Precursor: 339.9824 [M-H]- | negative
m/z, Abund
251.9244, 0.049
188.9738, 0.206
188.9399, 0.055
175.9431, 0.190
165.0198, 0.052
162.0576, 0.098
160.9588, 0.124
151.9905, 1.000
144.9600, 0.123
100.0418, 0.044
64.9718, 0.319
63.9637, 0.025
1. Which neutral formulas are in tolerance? C11H13Cl2NO5S (+1.5 ppm), C14H5ClN5O2P (+8.0 ppm), C9H10F2N3O3PS2 (+8.1 ppm); 101 CHNOPSFCl formulas within 10 ppm
2. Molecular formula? C11H13Cl2NO5S
3. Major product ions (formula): 100.0418 C4H6NO2-; 64.9718 HO2S-
4. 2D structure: COc1ccc(S(=O)(=O)N(C)C(C)C(=O)O)c(Cl)c1Cl
5. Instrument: Bruker timsTOF Pro 2
6. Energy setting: 60 eV
7. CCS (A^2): 171.9
